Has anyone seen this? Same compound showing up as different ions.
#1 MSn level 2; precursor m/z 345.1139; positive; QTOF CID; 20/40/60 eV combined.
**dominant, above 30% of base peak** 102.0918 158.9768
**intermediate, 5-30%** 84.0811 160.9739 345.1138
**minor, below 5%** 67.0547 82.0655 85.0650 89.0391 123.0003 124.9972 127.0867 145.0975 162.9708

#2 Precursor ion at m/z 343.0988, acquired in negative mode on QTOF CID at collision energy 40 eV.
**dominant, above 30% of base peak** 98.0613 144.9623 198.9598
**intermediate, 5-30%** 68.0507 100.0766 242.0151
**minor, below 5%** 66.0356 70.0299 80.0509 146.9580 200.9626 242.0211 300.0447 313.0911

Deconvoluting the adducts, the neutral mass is 344.1066 from 345.1139 as [M+H]+, 344.1061 from 343.0988 as [M-H]-.
- Molecular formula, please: C16H22Cl2N2O2
- What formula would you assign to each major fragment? from the [M+H]+ precursor, 158.9768 C7H5Cl2+, 123.0003 C7H4Cl+, 102.0918 C5H12NO+, 84.0811 C5H10N+
- What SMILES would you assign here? CCCC(NC(=O)N1CCCC1CO)c1ccc(Cl)c(Cl)c1
